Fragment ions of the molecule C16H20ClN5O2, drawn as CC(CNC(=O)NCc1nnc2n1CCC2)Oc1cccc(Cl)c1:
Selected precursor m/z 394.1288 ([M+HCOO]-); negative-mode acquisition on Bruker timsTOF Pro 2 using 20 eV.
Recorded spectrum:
-----
126.9958|100 [C6H4ClO-]
184.0540|29 [C9H11ClNO-]
348.1223|10 [C16H19ClN5O2-]
394.1252|3
-----
CCS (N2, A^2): 197.4
